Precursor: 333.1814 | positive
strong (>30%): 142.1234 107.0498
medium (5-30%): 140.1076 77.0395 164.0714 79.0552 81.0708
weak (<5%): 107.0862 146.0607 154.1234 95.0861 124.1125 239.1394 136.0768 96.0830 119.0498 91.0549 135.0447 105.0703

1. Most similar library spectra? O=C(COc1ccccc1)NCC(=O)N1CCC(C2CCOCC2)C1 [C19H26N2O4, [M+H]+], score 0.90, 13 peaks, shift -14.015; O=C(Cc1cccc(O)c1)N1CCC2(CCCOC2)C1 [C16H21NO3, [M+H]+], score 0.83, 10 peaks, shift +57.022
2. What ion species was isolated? [M+H]+
3. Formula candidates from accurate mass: C18H24N2O4 (+1.6 ppm), C15H25FN2O5 (-1.9 ppm), C21H23F3 (-3.2 ppm), C9H23F3N8S (+6.8 ppm); 34 CHNOPSFCl formulas within 10 ppm
4. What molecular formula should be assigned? C18H24N2O4
5. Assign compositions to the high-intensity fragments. 142.1234 C8H16NO+, 140.1076 C8H14NO+, 107.0498 C7H7O+
6. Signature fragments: 77.0395 = phenyl
7. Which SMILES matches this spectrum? O=C(COc1ccccc1)NCC(=O)N1CCCC2(CCOC2)C1
8. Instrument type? Bruker timsTOF Pro 2
9. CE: 40 eV
10. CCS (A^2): 178.1
